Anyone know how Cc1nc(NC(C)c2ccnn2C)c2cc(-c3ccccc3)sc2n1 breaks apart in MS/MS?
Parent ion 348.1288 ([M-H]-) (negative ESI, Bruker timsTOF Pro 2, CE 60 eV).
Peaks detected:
266.075 3
264.060 12
250.046 9
240.062 21
239.066 39
224.029 18
198.030 15
184.023 14
172.022 2
165.046 100
133.011 6
95.978 2
92.024 2
81.976 12
81.046 3
Ion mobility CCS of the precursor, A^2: 190.4
